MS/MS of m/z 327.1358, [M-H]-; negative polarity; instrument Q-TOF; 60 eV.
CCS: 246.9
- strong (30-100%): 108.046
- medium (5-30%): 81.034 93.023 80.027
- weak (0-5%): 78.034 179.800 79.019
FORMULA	C18H20N2O4
NAME	2-{[(1-methyl-6-oxo-1,6-dihydropyridin-2-yl)formamido]methyl}-2-phenylbutanoic acid
SMILES	CCC(CNC(=O)c1cccc(=O)n1C)(C(=O)O)c1ccccc1
